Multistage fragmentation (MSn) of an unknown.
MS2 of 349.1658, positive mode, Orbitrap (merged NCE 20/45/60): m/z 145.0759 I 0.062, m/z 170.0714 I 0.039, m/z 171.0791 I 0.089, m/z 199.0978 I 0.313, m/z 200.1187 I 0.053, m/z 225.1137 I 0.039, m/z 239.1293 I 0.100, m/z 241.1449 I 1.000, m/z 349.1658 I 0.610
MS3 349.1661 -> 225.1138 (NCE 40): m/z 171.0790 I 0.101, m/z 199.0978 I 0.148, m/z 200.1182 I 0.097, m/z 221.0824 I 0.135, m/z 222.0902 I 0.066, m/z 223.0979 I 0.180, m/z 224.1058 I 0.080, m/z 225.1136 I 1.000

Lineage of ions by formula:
C20H21N4O2+ -(C7H8O2)-> C13H13N4+
Q: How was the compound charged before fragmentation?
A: [M+H]+
Q: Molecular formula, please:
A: C20H20N4O2
Q: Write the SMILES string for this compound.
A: c1ncccc1-c1nc(C)cc(N(C)CC2COc3ccccc3O2)n1
